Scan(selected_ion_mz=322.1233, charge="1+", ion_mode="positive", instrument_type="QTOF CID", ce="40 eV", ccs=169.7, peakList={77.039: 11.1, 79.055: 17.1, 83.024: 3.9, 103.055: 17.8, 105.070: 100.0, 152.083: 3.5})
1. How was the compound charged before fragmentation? [M+H]+
2. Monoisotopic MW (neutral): 321.1147
3. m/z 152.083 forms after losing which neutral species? C8H10O2S
4. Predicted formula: C15H19N3O3S
5. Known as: 5-[1-(2-ethylbenzenesulfonyl)pyrrolidin-3-yl]-3-methyl-1,2,4-oxadiazole
6. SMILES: CCc1ccccc1S(=O)(=O)N1CCC(c2nc(C)no2)C1
